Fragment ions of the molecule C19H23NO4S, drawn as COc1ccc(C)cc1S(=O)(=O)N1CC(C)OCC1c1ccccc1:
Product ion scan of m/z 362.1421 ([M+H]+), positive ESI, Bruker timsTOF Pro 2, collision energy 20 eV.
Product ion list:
#mz	Intensity	annotation
91.055	0.03	C7H7+
93.070	0.04	C7H9+
137.060	0.04
160.113	0.02	C11H14N+
162.104	0.14	C11H14O+
169.032	0.08	C8H9O2S+
177.115	0.05	C11H15NO+
178.123	0.05	C11H16NO+
185.027	1.00	C8H9O3S+
242.085	0.81	C11H16NO3S+
244.081	0.02	C14H14NOS+
